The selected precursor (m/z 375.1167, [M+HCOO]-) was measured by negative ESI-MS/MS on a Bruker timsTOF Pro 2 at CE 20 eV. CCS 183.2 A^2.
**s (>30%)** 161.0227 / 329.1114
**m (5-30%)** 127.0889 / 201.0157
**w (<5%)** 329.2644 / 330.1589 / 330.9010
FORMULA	C15H17F3N2O3
SMILES	CC1CN(C(=O)COc2cccc(C(F)(F)F)c2)CC1C(N)=O
